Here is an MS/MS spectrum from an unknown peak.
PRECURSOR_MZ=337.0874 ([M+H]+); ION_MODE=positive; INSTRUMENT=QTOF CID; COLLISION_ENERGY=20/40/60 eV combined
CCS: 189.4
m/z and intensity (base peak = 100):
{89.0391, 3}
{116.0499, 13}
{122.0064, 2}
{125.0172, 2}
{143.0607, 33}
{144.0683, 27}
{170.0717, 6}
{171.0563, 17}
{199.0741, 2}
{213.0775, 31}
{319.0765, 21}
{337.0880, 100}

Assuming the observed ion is [M+H]+, M is 337.0874 - 1.0073 = 336.0801 Da.
Candidates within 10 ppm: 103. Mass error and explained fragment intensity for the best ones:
C13H13FN6O2S -1.0 ppm, 100%
C16H12N6OS +2.4 ppm, 100%
C14H17N4O2PS -2.6 ppm, 100%
C15H17ClN4OS -3.1 ppm, 100%
C15H14ClFN4O2 +3.5 ppm, 99%
Tie-break: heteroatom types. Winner C16H12N6OS (+2.4 ppm, RDBE 14); runner-up C13H13FN6O2S needs more element kinds.
Reading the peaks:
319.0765 C16H11N6S+, loss of water (H2O)
171.0563 C10H7N2O+, loss of C6H6N4S
170.0717 C10H8N3+, loss of C6H5N3OS
144.0683 C9H8N2+, loss of C7H5N4OS
143.0607 C9H7N2+, loss of C7H6N4OS
Substructures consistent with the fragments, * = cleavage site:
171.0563 *C(=O)c1cccc(-n2ccnc2)c1
144.0683 *c1cccc(-n2ccnc2)c1
143.0607 *c1cccc(-n2ccnc2)c1
Final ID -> O=C(Nc1nnc(-c2cccs2)[nH]1)c1cccc(-n2ccnc2)c1 | C16H12N6OS
